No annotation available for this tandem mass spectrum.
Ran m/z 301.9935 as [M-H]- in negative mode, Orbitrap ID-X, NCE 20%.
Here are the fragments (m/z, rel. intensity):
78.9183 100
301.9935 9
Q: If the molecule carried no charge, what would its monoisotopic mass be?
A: 303.0007
Q: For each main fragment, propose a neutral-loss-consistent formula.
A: 78.9183 Br-
Q: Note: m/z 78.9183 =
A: Br-
Q: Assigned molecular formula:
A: C13H10BrN3O
Q: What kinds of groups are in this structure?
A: amide; benzene ring; pyridine; aryl bromide
Q: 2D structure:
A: c1ccc(C(=O)NN=Cc2ccncc2)c(Br)c1
Q: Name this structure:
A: 2-bromo-N'-[(E)-pyridin-4-ylmethylidene]benzohydrazide
